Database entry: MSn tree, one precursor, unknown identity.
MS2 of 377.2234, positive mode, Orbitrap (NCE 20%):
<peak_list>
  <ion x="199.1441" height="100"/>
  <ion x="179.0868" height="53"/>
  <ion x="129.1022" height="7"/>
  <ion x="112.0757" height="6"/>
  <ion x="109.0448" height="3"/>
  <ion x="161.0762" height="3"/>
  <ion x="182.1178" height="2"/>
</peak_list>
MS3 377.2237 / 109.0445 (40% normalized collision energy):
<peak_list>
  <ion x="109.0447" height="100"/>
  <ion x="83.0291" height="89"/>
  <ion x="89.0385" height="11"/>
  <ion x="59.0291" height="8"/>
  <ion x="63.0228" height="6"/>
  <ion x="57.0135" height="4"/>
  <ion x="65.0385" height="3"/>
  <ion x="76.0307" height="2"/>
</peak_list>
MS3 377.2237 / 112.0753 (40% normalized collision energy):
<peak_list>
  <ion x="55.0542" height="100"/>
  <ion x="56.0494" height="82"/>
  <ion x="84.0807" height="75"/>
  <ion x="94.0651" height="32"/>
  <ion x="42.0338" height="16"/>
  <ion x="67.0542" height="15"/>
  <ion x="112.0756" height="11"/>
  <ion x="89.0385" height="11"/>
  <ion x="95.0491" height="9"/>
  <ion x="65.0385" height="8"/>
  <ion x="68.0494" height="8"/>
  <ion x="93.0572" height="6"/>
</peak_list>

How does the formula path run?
C21H30FN2O3+, minus C14H24N2O3 gives C7H6F+
C21H30FN2O3+, minus C15H20FNO2 gives C6H10NO+
ADDUCT	[M+H]+
FORMULA	C21H29FN2O3
NAME	N-[4-(4-fluorophenyl)oxan-4-yl]-1-(2-methylpropanoyl)piperidine-4-carboxamide
SMILES	CC(C)C(=O)N1CCC(C(=O)NC2(c3ccc(F)cc3)CCOCC2)CC1
